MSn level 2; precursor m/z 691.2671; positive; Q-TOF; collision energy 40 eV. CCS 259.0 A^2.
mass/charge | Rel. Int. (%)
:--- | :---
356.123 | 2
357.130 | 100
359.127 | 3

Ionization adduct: [2M+Na]+. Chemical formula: C14H26N2O3S2.
